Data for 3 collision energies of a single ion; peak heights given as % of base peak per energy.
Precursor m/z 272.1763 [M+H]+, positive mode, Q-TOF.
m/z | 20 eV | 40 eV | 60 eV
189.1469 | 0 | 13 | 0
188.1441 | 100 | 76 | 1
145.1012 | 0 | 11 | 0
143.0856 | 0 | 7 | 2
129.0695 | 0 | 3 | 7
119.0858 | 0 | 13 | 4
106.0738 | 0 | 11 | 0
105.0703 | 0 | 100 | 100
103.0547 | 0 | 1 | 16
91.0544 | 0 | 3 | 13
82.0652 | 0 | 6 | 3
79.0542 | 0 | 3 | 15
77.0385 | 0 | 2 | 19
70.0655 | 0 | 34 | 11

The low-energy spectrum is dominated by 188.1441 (C13H18N+), the high-energy spectrum by 105.0703 (C8H9+).
Question: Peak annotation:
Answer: 188.1441 C13H18N+, 145.1012 C11H13+, 119.0858 C9H11+, 105.0703 C8H9+, 103.0547 C8H7+, 91.0544 C7H7+, 79.0542 C6H7+, 77.0385 C6H5+
Question: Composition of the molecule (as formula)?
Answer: C16H21N3O
Question: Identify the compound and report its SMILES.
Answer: Cc1ccc(CC2CCCN2Cc2nnc(C)o2)cc1
